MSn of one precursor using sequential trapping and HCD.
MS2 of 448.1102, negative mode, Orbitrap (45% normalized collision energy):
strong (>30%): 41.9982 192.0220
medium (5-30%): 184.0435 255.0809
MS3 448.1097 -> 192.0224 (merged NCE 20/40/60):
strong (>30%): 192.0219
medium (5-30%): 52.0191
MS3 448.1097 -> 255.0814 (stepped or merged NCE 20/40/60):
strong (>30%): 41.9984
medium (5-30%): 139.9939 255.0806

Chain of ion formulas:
C21H23ClN3O4S- -(C11H16N2O3S)-> C10H7ClNO-
Question: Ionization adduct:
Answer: [M-H]-
Question: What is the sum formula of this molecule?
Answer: C21H24ClN3O4S
Question: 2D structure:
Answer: CCN(CC)S(=O)(=O)c1ccc(C(=O)NC2CC(=O)N(c3ccc(Cl)cc3)C2)cc1
